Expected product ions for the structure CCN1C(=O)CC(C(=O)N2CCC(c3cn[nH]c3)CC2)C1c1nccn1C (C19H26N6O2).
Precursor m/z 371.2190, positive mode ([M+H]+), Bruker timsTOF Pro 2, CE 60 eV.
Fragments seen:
intense (30-100%): [81.0462 [C4H5N2+]; 83.0615 [C4H7N2+]; 119.0615 [C7H7N2+]; 121.0769 [C7H9N2+]; 135.0933 [C8H11N2+]; 138.1033 [C7H12N3+]; 150.0669 [C7H8N3O+]]
moderate (5-30%): [80.0510 [C5H6N+]; 93.0458 [C5H5N2+]; 94.0663 [C6H8N+]; 95.0613 [C5H7N2+]; 97.0770 [C5H9N2+]; 107.0614 [C6H7N2+]; 108.0816 [C7H10N+]; 110.0608 [C6H8NO+]; 123.0566 [C6H7N2O+]; 136.0903; 138.0561 [C7H8NO2+]; 150.1036 [C8H12N3+]; 178.0979 [C9H12N3O+]]
Collision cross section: 185.5
